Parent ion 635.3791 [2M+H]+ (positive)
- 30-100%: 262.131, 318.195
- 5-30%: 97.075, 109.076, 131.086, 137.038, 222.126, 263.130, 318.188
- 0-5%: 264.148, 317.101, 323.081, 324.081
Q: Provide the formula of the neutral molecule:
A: C16H23N5O2
Q: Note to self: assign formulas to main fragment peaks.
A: 262.131 C12H16N5O2+, 109.076 C6H9N2+, 97.075 C5H9N2+
Q: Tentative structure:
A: c1nc(OCC(C)C)ccc1NC(=O)NCc1cnn(C)c1C
Q: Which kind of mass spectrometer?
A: Bruker timsTOF Pro 2
Q: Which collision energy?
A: 40 eV
